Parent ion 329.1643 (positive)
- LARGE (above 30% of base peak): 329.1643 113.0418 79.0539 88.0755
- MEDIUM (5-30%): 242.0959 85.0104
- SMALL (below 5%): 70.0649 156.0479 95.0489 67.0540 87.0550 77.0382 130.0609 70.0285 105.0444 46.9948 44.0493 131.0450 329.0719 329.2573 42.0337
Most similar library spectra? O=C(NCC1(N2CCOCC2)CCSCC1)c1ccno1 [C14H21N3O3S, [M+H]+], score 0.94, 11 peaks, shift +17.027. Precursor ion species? [M+H]+. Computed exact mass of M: 328.1569. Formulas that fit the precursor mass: C14H24N4O3S (+0.3 ppm), C15H30Cl2O3 (-0.5 ppm), C12H26F2N4S2 (+1.0 ppm), C11H22F2N4O5 (+3.6 ppm), C13H28O7S (+4.4 ppm); 19 CHNOPSFCl formulas within 5 ppm. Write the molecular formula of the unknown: C14H24N4O3S. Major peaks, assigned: 242.0959 C10H16N3O2S+; 113.0418 C6H9S+; 88.0755 C4H10NO+; 85.0104 C4H5S+; 70.0649 C4H8N+. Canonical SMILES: O=C1NCCN1C(=O)NCC1(N2CCOCC2)CCSCC1. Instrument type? Orbitrap ID-X. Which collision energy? merged NCE 15/20/30/60.
